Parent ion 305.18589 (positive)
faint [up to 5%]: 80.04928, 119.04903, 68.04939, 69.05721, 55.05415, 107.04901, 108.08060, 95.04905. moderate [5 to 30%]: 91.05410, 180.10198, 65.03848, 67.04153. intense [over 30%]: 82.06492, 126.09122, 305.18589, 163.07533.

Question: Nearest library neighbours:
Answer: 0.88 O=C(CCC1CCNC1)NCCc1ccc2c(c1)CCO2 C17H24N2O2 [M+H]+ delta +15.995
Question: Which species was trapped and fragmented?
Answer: [M+H]+
Question: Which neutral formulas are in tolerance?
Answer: C17H24N2O3 (-0.3 ppm), C10H24N8OS (-2.5 ppm), C12H25ClN6O (+2.6 ppm), C14H25FN2O4 (-4.0 ppm); 8 CHNOPSFCl formulas within 5 ppm
Question: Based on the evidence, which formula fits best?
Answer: C17H24N2O3
Question: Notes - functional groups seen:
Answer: amide, secondary amine, benzene ring, pyrrolidine
Question: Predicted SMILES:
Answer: O=C(CCC1CCNC1)NCCc1ccc2c(c1)OCCO2
Question: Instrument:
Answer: Orbitrap ID-X, MSn scans merged into one pseudo-MS2
Question: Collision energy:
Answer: stepped or merged NCE 20/30/40/60
